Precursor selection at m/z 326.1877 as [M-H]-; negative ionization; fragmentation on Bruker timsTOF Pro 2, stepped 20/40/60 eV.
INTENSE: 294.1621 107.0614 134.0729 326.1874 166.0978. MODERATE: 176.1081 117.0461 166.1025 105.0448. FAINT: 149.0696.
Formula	C19H25N3O2
Name	3-(3,5-dimethylphenyl)-1-[(4R)-2-(1H-imidazol-2-yl)-4-methoxypyrrolidin-1-yl]propan-1-one
Smiles	COC1CC(c2ncc[nH]2)N(C(=O)CCc2cc(C)cc(C)c2)C1
